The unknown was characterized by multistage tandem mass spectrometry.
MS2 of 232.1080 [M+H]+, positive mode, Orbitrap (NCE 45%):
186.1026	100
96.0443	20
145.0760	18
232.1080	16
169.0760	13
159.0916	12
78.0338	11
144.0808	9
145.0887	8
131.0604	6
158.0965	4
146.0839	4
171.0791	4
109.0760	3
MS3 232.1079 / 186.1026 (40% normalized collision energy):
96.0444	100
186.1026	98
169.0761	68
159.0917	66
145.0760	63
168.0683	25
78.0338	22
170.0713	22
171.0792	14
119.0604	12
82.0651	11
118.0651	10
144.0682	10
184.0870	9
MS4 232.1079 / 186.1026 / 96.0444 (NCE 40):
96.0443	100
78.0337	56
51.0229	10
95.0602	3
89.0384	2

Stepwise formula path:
C12H14N3O2+, minus CH2O2 gives C11H12N3+
1. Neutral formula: C12H13N3O2
2. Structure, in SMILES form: Cc1nn(-c2ccccn2)c(C)c1CC(=O)O
